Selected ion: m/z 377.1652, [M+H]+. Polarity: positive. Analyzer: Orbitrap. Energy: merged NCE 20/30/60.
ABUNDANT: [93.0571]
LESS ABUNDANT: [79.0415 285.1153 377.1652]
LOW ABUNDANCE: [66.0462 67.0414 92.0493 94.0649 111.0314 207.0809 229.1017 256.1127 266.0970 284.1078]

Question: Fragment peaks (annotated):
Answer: 285.1153 C20H15NO+; 284.1078 C20H14NO+; 93.0571 C6H7N+; 79.0415 C5H5N+
Question: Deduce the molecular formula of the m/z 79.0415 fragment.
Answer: C5H5N+
Question: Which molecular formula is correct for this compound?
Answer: C26H20N2O
Question: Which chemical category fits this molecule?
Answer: Anthracenes
Question: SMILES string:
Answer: O=C1c2ccccc2C(Cc2ccncc2)(Cc2ccncc2)c2ccccc21
